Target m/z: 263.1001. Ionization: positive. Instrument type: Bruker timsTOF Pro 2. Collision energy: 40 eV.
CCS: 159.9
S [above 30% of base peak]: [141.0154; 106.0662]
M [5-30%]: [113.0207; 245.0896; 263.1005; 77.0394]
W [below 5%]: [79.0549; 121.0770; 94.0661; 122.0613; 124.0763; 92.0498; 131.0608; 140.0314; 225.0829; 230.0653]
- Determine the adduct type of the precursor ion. [M+H]+
- What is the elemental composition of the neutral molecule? C14H12F2N2O
- Translate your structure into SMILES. Fc1ccc(C(=O)NCc2ccc(C)nc2)c(F)c1
